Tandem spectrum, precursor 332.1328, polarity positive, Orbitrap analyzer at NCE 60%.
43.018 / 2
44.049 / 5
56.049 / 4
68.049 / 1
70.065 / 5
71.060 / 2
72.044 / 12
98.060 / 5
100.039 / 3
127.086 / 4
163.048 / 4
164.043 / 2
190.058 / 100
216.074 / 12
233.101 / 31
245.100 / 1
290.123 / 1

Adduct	[M+H]+
Neutral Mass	331.1256
Candidate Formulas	C13H16F3N5O2 (-0.3 ppm), C8H17ClF3N9 (+2.3 ppm), C10H23ClFN5O2S (+3.1 ppm), C10H17F4N5O3 (-3.7 ppm); 26 CHNOPSFCl formulas within 5 ppm
Formula	C13H16F3N5O2
Fragments	233.101 C9H12F3N4+; 216.074 C9H9F3N3+; 190.058 C7H7F3N3+; 98.060 C5H8NO+; 72.044 C3H6NO+
Rdbe	7
Smiles	CC(=O)NCC(=O)N1CCN(c2cc(C(F)(F)F)ncn2)CC1
